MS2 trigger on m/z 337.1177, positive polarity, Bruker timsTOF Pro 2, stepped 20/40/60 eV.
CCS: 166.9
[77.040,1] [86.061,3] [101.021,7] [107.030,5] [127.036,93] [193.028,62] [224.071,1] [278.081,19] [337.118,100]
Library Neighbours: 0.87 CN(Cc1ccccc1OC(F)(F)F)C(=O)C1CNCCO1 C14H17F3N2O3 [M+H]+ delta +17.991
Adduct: [M+H]+
Formula: C14H16F4N2O3
Fragments: 278.081 C12H12F4NO2+
Smiles: CNC(=O)C1CN(Cc2c(F)cccc2OC(F)(F)F)CCO1
